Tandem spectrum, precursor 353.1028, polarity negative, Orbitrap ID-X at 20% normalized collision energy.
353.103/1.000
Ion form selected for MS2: [M-H]-. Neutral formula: C20H18O6.
